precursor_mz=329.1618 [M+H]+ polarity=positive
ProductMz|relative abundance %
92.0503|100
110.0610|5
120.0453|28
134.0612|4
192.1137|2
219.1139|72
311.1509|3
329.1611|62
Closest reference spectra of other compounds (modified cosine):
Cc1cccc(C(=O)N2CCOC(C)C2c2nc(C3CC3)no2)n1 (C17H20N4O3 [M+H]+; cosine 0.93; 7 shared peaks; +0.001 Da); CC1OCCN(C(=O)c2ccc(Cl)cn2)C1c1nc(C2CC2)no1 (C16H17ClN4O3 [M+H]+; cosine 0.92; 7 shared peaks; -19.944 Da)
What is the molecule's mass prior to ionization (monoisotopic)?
328.1535
Possible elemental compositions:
C12H23F3N4OS (+0.2 ppm), C17H20N4O3 (+3.0 ppm), C15H30Cl2O3 (-8.2 ppm); 42 CHNOPSFCl formulas within 10 ppm
Give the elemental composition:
C17H20N4O3
Note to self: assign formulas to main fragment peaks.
219.1139 C12H15N2O2+, 120.0453 C7H6NO+, 92.0503 C6H6N+
Deduced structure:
Cc1cccnc1C(=O)N1CCOC(C)C1c1nc(C2CC2)no1
Instrument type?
Bruker timsTOF Pro 2
Which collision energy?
20/40/60 eV combined
CCS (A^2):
174.5
